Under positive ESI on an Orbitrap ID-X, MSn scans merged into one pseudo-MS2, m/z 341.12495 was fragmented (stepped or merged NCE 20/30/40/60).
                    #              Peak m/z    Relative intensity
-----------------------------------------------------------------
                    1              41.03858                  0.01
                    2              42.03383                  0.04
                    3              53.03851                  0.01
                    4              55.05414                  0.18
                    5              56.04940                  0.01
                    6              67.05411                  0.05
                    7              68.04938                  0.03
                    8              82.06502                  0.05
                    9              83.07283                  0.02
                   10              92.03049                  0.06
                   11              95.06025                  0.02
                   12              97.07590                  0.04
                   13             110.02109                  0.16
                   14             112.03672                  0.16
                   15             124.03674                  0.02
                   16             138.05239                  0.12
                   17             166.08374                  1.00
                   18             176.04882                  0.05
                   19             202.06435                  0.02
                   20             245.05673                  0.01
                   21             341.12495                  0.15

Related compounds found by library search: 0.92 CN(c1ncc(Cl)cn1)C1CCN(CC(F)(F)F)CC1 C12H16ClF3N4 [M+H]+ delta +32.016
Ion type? [M+H]+
From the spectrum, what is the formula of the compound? C12H19F3N4O2S
Annotated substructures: tertiary amine; sulfonamide; piperidine; pyrazole; trifluoromethyl
Compound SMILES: Cc1cnn(C)c1S(=O)(=O)NC1CCN(CC(F)(F)F)CC1
